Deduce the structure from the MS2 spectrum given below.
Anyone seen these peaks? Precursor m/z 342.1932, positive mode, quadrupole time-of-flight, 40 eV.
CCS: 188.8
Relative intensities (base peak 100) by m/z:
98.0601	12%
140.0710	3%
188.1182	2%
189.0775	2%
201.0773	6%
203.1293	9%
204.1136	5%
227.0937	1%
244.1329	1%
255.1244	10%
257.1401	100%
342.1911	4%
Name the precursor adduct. [M+H]+. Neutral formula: C18H23N5O2. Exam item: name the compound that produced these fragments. 1-(2-{3-[6-(piperidin-1-yl)pyridin-3-yl]-1,2,4-oxadiazol-5-yl}ethyl)pyrrolidin-2-one. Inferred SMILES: O=C1CCCN1CCc1nc(-c2ccc(N3CCCCC3)nc2)no1.
